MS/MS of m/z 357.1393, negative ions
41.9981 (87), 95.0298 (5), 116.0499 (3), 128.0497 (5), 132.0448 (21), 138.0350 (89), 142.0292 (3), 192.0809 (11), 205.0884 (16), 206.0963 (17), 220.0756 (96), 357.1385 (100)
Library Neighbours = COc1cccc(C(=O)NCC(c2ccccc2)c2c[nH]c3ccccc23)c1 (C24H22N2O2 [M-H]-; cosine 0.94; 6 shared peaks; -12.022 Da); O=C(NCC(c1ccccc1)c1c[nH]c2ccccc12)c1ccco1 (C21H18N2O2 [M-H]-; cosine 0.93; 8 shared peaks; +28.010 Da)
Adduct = [M-H]-
Candidate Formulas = C13H26O11 (-2.6 ppm), C13H23ClN8S (+3.0 ppm), C23H19FN2O (-4.4 ppm); 37 CHNOPSFCl formulas within 5 ppm
Formula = C23H19FN2O
Diagnostic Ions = 41.9981 = cyanate
Rdbe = 15
Groups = amide, benzene ring, indole, aryl fluoride
Smiles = c1cccc(C(CNC(=O)c2ccc(F)cc2)c2c[nH]c3ccccc23)c1
Instrument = Orbitrap ID-X, MSn scans merged into one pseudo-MS2
Collision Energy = NCE 20/30/40/60 merged
